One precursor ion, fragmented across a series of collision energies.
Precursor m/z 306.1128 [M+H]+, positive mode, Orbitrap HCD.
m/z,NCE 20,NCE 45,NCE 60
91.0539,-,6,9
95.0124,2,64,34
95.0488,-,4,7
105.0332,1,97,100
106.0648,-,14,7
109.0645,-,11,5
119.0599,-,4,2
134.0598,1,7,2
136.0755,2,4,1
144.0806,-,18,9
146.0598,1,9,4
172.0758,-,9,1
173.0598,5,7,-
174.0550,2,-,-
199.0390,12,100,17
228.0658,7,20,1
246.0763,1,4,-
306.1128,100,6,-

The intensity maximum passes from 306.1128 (C19H16NO3+) at low energy to 105.0332 (C7H5O+) at high energy.
{"fragments": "228.0658 C13H10NO3+, 199.0390 C12H7O3+, 144.0806 C10H10N+, 106.0648 C7H8N+, 105.0332 C7H5O+, 95.0124 C5H3O2+", "formula": "C19H15NO3", "smiles": "Cc1cccc(NC(=O)c2ccc(C(=O)c3ccccc3)o2)c1"}
